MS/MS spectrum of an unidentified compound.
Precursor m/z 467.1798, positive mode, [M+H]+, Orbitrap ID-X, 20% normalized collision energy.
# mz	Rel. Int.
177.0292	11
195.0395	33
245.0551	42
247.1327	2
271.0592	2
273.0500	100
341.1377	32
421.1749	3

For [M+H]+ the neutral molecule weighs 467.1798 - 1.0073 = 466.1725.
Candidates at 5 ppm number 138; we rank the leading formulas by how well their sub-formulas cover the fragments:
C19H27N6O6P -1.0 ppm, 100%
C20H27ClN6O5 -1.3 ppm, 100%
C25H26N2O7 -3.2 ppm, 100%
C18H23FN8O6 +0.1 ppm, 99%
Coverage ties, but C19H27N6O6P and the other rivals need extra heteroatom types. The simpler C25H26N2O7 is right (-3.2 ppm; RDBE 14).
Explaining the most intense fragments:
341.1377 C20H21O5+, loss of C5H6N2O2
273.0500 C13H9N2O5+, loss of C12H18O2
245.0551 C12H9N2O4+, loss of C13H18O3
195.0395 C8H7N2O4+, loss of C17H20O3
177.0292 C8H5N2O3+, loss of C17H22O4
Explained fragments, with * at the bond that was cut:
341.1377 *C(O)=C(C(=O)c1ccco1)C(*)c1ccc(OCCC(C)C)c(OC)c1
273.0500 *C1C(C(=O)c2ccco2)=C(O)C(=O)N1c1cc(C)on1
177.0292 *C1=C(O)C(=O)N(c2cc(C)on2)C1*
Structure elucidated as COc1cc(C2C(C(=O)c3ccco3)=C(O)C(=O)N2c2cc(C)on2)ccc1OCCC(C)C; its formula is C25H26N2O7.
